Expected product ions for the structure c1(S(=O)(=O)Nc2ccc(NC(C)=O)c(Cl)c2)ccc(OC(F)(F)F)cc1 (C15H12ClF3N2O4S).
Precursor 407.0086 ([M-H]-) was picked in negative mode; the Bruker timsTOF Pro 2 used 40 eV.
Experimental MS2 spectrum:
strong (>30%): 224.9844 [C7H4F3O3S-] 371.0324 [C15H10F3N2O4S-] 407.0090 [C15H11ClF3N2O4S-]
medium (5-30%): 84.9913 [CF3O-] 146.0484 [C8H6N2O-] 147.0568 [C8H7N2O-] 161.0219 [C7H4F3O-] 183.0330 [C8H8ClN2O-] 238.0751 307.0700 363.9889 [C13H8ClF3N2O3S-]
weak (<5%): 322.9894 [C13H8ClN2O4S-]
